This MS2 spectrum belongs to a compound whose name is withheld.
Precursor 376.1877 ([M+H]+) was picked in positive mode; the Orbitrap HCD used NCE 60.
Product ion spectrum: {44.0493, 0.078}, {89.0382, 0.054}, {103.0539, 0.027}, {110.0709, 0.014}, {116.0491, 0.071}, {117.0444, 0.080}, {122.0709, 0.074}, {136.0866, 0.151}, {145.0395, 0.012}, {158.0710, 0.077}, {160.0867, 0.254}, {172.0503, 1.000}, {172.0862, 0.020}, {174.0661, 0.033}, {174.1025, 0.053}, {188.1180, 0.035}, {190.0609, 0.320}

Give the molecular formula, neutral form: C20H21N7O. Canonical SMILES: Cc1ccnc(N2CC3CN(C(=O)c4cnn(-c5ccccc5)n4)CC3C2)n1.
